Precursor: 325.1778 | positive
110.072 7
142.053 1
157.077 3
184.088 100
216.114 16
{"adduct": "[M+H]+", "formula": "C17H20N6O", "fragments": "216.114 C12H14N3O+; 184.088 C11H10N3+; 157.077 C10H9N2+; 110.072 C5H8N3+", "groups": "methoxy; nitrile; pyridine; pyrrolidine", "smiles": "COC1CC(c2nnc3n2CCC3)N(c2ccc(C)c(C#N)n2)C1", "instrument": "Bruker timsTOF Pro 2", "collision_energy": "40 eV", "ccs": "175.0"}
